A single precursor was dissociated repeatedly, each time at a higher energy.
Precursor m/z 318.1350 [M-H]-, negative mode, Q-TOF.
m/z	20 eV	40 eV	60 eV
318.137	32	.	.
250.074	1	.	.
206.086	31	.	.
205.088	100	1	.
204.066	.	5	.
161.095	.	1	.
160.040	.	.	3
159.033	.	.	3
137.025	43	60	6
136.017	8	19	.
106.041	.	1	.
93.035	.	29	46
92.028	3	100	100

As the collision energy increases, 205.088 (C12H13O3-) gives way to 92.028 (C6H4O-) as the dominant ion.
FRAGMENTS	205.088 C12H13O3-, 93.035 C6H5O-, 92.028 C6H4O-
FORMULA	C17H21NO5
SMILES	CC(C)=CCOc1cccc(C(=O)N2CCOCC2C(=O)O)c1
